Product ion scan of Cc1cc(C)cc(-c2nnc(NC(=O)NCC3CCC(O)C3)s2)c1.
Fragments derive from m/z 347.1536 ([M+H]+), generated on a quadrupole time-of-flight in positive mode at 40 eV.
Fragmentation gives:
strong (>30%): 206.0757 [C10H12N3S+] 232.0554 [C11H10N3OS+]
medium (5-30%): 164.0535 132.0809 131.0736
weak (<5%): 75.0015 81.0699 [C6H9+] 189.0483 [C10H9N2S+] 147.0923 116.1076 [C6H14NO+]
CCS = 191.4
